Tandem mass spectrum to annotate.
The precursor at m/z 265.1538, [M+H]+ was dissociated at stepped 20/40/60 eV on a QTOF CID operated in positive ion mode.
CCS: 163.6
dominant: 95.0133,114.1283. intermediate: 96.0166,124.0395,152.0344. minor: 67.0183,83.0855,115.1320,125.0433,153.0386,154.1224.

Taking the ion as [M+H]+, the neutral mass is 265.1538 - 1.0073 = 264.1465 Da.
Candidates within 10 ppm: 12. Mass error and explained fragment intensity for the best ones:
C9H21ClN6O -0.1 ppm, 92%
C12H22F2N2S -2.5 ppm, 37%
C14H20N2O3 -3.3 ppm, 93%
C7H20N8OS -5.9 ppm, 85%
C10H16N8O +6.9 ppm, 89%
Equal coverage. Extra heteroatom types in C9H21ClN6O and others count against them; C14H20N2O3 stands (-3.3 ppm, RDBE 6).
How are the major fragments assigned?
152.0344 C7H6NO3+, loss of C7H15N
124.0395 C6H6NO2+, loss of C8H15NO
114.1283 C7H16N+, loss of C7H5NO3
95.0133 C5H3O2+, loss of C9H18N2O
83.0855 C6H11+, loss of C8H10N2O3
Fragment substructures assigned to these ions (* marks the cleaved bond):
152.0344 *C(=O)CNC(=O)c1ccoc1
124.0395 *CNC(=O)c1ccoc1
114.1283 *N(C)C1CCCCC1
95.0133 *C(=O)c1ccoc1
ID: CN(C(=O)CNC(=O)c1ccoc1)C1CCCCC1  FORMULA: C14H20N2O3
